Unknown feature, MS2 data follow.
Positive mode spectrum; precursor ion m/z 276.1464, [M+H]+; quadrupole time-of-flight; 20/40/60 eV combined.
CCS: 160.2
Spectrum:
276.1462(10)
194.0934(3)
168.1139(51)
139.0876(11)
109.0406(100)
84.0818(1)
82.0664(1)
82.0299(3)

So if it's [M+H]+, the molecule itself is 276.1464 - 1.0073 = 275.1391 Da.
How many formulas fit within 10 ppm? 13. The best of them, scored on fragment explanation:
C10H18FN5O3 -0.9 ppm, 100%
C11H22N3O3P -2.7 ppm, 100%
C13H17N5O2 +3.3 ppm, 100%
Rather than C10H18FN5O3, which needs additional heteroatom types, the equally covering C13H17N5O2 is selected (+3.3 ppm, RDBE 8).
Fragment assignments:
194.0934 C9H12N3O2+, loss of C4H6N2
168.1139 C8H14N3O+, loss of C5H4N2O
139.0876 C7H11N2O+, loss of C6H7N3O
109.0406 C5H5N2O+, loss of C8H13N3O
Possible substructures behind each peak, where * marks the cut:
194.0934 *C(=O)N1CCCC(c2nc(C)no2)C1
168.1139 *N1CCCC(c2nc(C)no2)C1
109.0406 *C(=O)c1cn[nH]c1C
The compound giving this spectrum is 3-(3-methyl-1,2,4-oxadiazol-5-yl)-1-(5-methyl-1H-pyrazole-4-carbonyl)piperidine, C13H17N5O2, SMILES Cc1noc(C2CCCN(C(=O)c3cn[nH]c3C)C2)n1.
